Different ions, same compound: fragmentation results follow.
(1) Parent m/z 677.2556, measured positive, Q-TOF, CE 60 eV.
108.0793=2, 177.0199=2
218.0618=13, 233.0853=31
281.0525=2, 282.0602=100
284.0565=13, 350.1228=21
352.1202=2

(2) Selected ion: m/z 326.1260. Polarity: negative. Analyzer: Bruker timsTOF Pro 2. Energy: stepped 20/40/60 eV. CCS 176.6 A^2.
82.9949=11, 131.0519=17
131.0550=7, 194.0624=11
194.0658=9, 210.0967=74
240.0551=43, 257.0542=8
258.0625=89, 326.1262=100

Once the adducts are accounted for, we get 327.1332 from 677.2556 as [2M+Na]+; 327.1333 from 326.1260 as [M-H]-.
Question: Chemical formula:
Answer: C16H25NO2S2
Question: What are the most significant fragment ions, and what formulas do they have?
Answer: from the [2M+Na]+ precursor, 350.1228 C16H25NNaO2S2+, 282.0602 C11H17NNaO2S2+, 218.0618 C10H13NNaOS+
Question: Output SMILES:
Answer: CC(C)(C)C(NC(=O)CS(=O)C1CCCC1)c1cccs1
